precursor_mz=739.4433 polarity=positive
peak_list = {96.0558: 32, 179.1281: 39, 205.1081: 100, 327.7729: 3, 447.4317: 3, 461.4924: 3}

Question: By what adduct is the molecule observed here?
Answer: [2M+H]+
Question: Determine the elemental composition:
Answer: C20H27N5O2
Question: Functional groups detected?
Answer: phenol; urea; benzene ring; piperidine
Question: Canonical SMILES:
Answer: CC(CCc1ccc(O)cc1)NC(=O)N1CCC(Nc2cccnn2)CC1
Question: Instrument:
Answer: Bruker timsTOF Pro 2
Question: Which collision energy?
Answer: 60 eV
Question: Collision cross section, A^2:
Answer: 269.3
